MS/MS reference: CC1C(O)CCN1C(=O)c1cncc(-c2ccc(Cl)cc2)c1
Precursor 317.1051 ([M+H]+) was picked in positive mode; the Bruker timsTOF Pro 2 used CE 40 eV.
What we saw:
317.1056:90[C17H18ClN2O2+] 245.0480:58[C13H10ClN2O+] 218.0369:999[C12H9ClNO+] 216.0214:42[C12H7ClNO+] 190.0423:189[C11H9ClN+] 189.0337:43 188.0264:51[C11H7ClN+] 163.0312:32 155.0733:277[C11H9N+] 154.0660:53[C11H8N+] 128.0620:50 127.0543:33 100.0759:101[C5H10NO+] 82.0654:33[C5H8N+]
